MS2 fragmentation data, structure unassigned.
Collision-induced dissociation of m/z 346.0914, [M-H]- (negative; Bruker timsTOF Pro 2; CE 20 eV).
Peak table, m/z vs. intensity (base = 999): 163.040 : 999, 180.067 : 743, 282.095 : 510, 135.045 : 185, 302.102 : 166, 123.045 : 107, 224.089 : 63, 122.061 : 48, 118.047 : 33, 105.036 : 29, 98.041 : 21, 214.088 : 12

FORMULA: C15H16F3NO5
SMILES: c1(OC)cccc(OCC(=O)N2CCC(C(=O)O)(C(F)(F)F)C2)c1
NAME: 1-[2-(3-methoxyphenoxy)acetyl]-3-(trifluoromethyl)pyrrolidine-3-carboxylic acid
